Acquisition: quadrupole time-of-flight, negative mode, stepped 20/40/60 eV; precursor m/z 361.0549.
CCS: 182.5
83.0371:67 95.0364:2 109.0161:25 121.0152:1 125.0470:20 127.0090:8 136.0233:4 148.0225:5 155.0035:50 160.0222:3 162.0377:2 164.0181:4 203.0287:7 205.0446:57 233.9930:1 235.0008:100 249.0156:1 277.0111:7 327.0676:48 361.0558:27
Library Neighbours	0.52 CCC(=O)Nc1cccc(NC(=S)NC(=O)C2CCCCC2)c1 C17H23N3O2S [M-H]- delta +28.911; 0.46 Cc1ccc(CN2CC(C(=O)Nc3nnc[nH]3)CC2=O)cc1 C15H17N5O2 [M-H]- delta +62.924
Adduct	[M-H]-
Formula	C14H14N6O2S2
Smiles	O=C(CSCc1nc2sc3c(c2c(=O)[nH]1)CCC3)Nc1nnc[nH]1
